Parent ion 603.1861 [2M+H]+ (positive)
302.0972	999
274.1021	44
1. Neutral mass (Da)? 301.0896
2. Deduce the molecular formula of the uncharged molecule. C12H16FN3O3S
3. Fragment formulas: 302.0972 C12H17FN3O3S+; 274.1021 C11H17FN3O2S+
4. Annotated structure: CCC1C(=O)NCCCN1S(=O)(=O)c1cncc(F)c1
5. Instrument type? Bruker timsTOF Pro 2
6. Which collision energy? 20 eV
7. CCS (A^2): 222.9
